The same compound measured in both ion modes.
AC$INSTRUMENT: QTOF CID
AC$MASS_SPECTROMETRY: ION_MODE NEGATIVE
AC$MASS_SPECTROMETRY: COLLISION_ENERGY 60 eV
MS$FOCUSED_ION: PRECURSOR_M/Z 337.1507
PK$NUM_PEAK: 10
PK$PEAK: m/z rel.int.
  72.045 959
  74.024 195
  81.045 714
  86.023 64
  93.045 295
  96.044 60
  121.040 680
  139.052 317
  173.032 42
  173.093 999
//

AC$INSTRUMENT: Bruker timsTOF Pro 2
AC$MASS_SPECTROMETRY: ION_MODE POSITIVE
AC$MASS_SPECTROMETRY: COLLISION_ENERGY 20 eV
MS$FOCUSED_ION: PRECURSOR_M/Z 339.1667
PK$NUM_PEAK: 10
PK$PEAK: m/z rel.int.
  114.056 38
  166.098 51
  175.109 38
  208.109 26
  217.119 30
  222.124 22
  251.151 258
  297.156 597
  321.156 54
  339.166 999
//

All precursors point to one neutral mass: 338.1580 from 337.1507 as [M-H]-; 338.1594 from 339.1667 as [M+H]+.
formula: C15H22N4O5
fragments: from the [M+H]+ precursor, 321.156 C15H21N4O4+; 297.156 C13H21N4O4+; 251.151 C12H19N4O2+; 166.098 C8H12N3O+; 114.056 C5H8NO2+
smiles: CC(=O)N(CC(=O)O)CC1CN(C(=O)Cn2cc(C)cn2)CCO1
name: 2-[N-({4-[2-(4-methyl-1H-pyrazol-1-yl)acetyl]morpholin-2-yl}methyl)acetamido]acetic acid
